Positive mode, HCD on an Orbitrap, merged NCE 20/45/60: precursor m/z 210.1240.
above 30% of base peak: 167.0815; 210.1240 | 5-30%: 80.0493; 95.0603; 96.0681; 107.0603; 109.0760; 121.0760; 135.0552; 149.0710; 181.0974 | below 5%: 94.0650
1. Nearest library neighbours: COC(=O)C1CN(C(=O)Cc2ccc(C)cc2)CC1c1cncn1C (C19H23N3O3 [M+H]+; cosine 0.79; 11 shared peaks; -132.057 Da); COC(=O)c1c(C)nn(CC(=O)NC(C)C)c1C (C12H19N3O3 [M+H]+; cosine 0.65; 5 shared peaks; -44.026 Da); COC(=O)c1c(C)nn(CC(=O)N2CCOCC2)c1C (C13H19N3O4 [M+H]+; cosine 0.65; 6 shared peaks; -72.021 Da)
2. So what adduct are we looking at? [M+H]+
3. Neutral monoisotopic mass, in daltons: 209.1164
4. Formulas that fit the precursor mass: C10H15N3O2 (+1.4 ppm), C7H16FN3O3 (-4.0 ppm)
5. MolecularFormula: C10H15N3O2
6. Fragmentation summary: 181.0974 C9H13N2O2+; 167.0815 C8H11N2O2+; 135.0552 C7H7N2O+; 109.0760 C6H9N2+; 107.0603 C6H7N2+
7. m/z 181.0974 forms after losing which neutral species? CH3N
8. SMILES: COC(=O)C1CNCC1c1cncn1C
